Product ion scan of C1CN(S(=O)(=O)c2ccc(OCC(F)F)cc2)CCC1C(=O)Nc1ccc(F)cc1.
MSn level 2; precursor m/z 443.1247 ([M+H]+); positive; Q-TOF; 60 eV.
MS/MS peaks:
77.040 | 0.06
82.066 | 0.08 = C5H8N+
83.030 | 0.24 = C2H5F2O+
92.027 | 0.15
95.030 | 0.02
109.043 | 0.45
111.025 | 0.66
127.037 | 0.05
137.041 | 0.02
157.047 | 1.00
173.042 | 0.64
175.058 | 0.06
185.053 | 0.63
221.009 | 0.49
